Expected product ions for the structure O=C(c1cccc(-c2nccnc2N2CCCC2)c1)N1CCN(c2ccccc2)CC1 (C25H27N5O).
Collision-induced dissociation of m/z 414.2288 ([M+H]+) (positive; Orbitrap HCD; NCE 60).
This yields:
**+++ [above 30% of base peak]** 170.0711, 172.0866, 196.0867, 198.1023, 222.1027, 224.0818, 224.1184, 252.1132
